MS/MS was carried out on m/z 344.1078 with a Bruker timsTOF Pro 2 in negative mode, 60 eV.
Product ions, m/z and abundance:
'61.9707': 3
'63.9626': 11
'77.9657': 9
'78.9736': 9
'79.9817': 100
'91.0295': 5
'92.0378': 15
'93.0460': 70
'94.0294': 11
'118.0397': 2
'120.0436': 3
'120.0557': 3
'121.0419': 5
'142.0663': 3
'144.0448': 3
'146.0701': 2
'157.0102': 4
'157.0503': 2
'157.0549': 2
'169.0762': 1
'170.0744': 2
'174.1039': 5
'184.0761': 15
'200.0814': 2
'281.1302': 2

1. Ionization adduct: [M-H]-
2. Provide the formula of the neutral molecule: C17H19N3O3S
3. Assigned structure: NS(=O)(=O)c1cc(C(=O)N2CCCCC2c2ccccc2)ccn1
